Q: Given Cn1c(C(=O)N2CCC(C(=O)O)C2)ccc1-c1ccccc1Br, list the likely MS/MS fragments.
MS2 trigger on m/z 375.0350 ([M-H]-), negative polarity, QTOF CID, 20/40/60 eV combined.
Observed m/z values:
m_z:375.034; height:1.000; id:C17H16BrN2O3-
m_z:78.919; height:0.513; id:Br-
m_z:331.045; height:0.494; id:C16H16BrN2O-
m_z:233.992; height:0.449; id:C11H9BrN-
